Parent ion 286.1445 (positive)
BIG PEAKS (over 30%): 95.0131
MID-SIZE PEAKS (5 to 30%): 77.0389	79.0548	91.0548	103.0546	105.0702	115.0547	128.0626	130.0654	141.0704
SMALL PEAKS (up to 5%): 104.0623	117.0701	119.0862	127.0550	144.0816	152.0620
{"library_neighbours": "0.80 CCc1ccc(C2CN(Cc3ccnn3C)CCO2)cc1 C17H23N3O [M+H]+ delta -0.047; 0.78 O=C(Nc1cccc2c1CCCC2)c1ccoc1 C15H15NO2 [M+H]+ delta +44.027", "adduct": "[M+H]+", "formula": "C17H19NO3", "precursor_ion": "C17H20NO3+", "fragments": "141.0704 C11H9+; 130.0654 C9H8N+; 128.0626 C10H8+; 115.0547 C9H7+; 103.0546 C8H7+; 95.0131 C5H3O2+; 91.0548 C7H7+; 77.0389 C6H5+", "smiles": "CCc1ccc(C2CN(C(=O)c3ccco3)CCO2)cc1", "instrument": "Bruker timsTOF Pro 2", "collision_energy": "60 eV"}
